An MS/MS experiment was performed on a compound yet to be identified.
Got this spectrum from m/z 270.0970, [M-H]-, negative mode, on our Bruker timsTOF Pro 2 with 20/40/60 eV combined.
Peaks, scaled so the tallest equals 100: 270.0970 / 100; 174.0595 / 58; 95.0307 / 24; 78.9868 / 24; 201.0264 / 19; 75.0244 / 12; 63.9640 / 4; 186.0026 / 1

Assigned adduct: [M-H]-. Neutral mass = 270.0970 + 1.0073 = 271.1043 Da.
Q: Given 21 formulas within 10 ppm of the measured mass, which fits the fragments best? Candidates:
C13H18FNO2S +0.2 ppm, 100%
C11H12F3N5 -0.8 ppm, 66%
C10H19F2NO3S -4.0 ppm, 60%
C8H13F4N5O -5.0 ppm, 59%
C8H21N3O3S2 +6.8 ppm, 74%
The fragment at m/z 95.0307 argues against C8H21N3O3S2, since only C13H18FNO2S gives a fit, namely C6H4F-.
C13H18FNO2S is favoured by the fragmentation data (+0.2 ppm; RDBE 5).
Fragment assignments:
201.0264 C8H8FNO2S-, loss of C5H9
174.0595 C7H12NO2S-, loss of C6H5F
95.0307 C6H4F-, loss of C7H13NO2S
78.9868 CH3O2S-, loss of C12H14FN
75.0244 C6H3-, loss of C7H14FNO2S
Give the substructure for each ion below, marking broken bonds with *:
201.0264 *C(NS(C)(=O)=O)c1ccccc1F
174.0595 *C(NS(C)(=O)=O)C1CCCC1
95.0307 *c1ccccc1F
78.9868 *S(C)(=O)=O
Confirmed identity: N-[cyclopentyl(2-fluorophenyl)methyl]methanesulfonamide, C13H18FNO2S, CS(=O)(=O)NC(c1ccccc1F)C1CCCC1
Spatial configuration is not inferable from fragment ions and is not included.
